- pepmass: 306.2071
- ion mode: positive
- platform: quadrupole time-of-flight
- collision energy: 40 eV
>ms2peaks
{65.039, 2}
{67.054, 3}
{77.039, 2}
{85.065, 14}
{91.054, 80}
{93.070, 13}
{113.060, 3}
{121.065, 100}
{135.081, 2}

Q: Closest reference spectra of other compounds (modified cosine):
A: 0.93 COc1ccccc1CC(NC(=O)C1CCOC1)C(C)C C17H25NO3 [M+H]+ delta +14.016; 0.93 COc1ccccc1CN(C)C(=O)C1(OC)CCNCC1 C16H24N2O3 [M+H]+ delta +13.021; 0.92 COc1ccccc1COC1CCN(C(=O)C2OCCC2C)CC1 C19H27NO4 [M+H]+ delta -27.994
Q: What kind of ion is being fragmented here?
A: [M+H]+
Q: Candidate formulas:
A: C11H27N7OS (+0.1 ppm), C18H27NO3 (+2.4 ppm), C16H24FN5 (-5.7 ppm), C15H31NO3S (-8.7 ppm), C13H25F2N5O (-9.5 ppm); 10 CHNOPSFCl formulas within 10 ppm
Q: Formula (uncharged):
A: C18H27NO3
Q: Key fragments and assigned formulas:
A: 121.065 C8H9O+, 91.054 C7H7+, 85.065 C5H9O+
Q: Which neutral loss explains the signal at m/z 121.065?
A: C10H19NO2
Q: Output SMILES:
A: COc1ccccc1CC(NC(=O)C1CCOCC1)C(C)C
